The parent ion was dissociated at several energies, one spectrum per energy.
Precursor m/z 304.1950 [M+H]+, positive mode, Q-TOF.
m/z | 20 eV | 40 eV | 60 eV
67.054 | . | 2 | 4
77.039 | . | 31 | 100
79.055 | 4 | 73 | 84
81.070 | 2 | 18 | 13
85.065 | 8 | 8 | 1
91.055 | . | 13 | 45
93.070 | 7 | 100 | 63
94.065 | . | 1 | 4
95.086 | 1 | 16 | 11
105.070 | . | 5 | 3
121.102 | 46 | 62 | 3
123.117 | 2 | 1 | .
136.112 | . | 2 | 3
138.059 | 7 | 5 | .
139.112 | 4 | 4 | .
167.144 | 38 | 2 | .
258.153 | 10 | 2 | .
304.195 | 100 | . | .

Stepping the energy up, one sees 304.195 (C15H30NO3S+) lose its lead to 77.039 (C6H5+).
1. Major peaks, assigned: 258.153 C13H24NO2S+; 167.144 C11H19O+; 121.102 C9H13+; 95.086 C7H11+; 93.070 C7H9+; 91.055 C7H7+; 81.070 C6H9+; 79.055 C6H7+
2. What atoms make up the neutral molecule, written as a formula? C15H29NO3S
3. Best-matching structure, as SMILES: CCOC1CC(N(C)CCS(C)(=O)=O)C12CCCCC2
4. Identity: 3-ethoxy-N-(2-methanesulfonylethyl)-N-methylspiro[3.5]nonan-1-amine
